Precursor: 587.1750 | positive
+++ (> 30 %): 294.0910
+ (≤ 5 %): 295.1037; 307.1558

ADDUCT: [2M+H]+
FORMULA: C13H15N3O3S
FRAGMENTS: 294.0910 C13H16N3O3S+
INSTRUMENT: Bruker timsTOF Pro 2
COLLISION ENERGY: 20 eV
CCS: 238.9
